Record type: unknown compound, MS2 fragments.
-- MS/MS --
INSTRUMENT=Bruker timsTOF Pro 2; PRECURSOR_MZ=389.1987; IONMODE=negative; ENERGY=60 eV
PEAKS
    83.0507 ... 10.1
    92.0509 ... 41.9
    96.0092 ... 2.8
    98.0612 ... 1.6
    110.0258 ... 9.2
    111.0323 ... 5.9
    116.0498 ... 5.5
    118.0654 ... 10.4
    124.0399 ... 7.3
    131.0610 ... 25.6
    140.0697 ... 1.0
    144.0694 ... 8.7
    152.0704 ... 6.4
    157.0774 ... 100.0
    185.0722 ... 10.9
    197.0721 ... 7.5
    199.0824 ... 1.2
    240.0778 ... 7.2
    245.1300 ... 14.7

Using [M-H]-, the arithmetic 389.1987 + 1.0073 gives 390.2060 Da for M.
With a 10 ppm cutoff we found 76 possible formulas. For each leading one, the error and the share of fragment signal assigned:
C23H26N4O2 +1.0 ppm, 100%
C20H27FN4O3 -1.9 ppm, 100%
C21H31N2O3P -3.2 ppm, 97%
Coverage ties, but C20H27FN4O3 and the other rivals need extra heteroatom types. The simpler C23H26N4O2 is right (+1.0 ppm; RDBE 13).
Candidate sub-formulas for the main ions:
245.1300 C14H17N2O2-, loss of C9H8N2
185.0722 C11H9N2O-, loss of C12H16N2O
157.0774 C10H9N2-, loss of C13H16N2O2
144.0694 C9H8N2-, loss of C14H17N2O2
131.0610 C8H7N2-, loss of C15H18N2O2
118.0654 C8H8N-, loss of C15H17N3O2
110.0258 C5H4NO2-, loss of C18H21N3
92.0509 C6H6N-, loss of C17H19N3O2
83.0507 C5H7O-, loss of C18H18N4O
Which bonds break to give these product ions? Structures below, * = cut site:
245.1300 *CC(=O)N(C)C1CCCN(c2ccccc2)C1=O
185.0722 *C(=O)CCc1nc2c(C)cccc2[nH]1
157.0774 *CCc1nc2c(C)cccc2[nH]1
144.0694 *Cc1nc2c(C)cccc2[nH]1
Final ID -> Cc1cccc2[nH]c(CCC(=O)N(C)C3CCCN(c4ccccc4)C3=O)nc12 | C23H26N4O2
